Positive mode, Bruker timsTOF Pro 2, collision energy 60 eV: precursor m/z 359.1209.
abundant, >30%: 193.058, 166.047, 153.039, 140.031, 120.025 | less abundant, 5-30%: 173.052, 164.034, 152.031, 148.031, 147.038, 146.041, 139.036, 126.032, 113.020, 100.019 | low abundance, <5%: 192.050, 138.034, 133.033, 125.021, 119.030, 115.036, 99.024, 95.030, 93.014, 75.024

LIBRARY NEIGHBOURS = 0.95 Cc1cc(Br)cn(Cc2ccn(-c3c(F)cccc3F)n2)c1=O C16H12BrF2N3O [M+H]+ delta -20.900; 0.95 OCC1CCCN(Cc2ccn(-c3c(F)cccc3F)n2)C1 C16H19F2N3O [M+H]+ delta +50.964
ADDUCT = [M+H]+
FORMULA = C19H16F2N2O3
FRAGMENTS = 193.058 C10H7F2N2+; 113.020 C6H3F2+
GROUPS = benzene ring; pyrazole; aryl fluoride
SMILES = n1(-c2c(F)cccc2F)ccc(COc2ccc3c(c2)OCCCO3)n1
